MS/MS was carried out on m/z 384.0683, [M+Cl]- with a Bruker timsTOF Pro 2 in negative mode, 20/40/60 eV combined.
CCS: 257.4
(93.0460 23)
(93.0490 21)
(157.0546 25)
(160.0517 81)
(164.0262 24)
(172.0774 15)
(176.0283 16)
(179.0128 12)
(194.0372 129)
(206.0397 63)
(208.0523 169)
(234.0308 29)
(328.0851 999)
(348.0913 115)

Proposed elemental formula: C17H17ClFN3O2
Major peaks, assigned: 348.0913 C17H16ClFN3O2-; 328.0851 C17H15ClN3O2-; 160.0517 C8H6N3O-
Which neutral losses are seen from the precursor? ClH (hydrogen chloride) to 348.0913
Canonical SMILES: CC(C)(C(=O)NCC(=O)Nc1cccnc1)c1ccc(Cl)cc1F
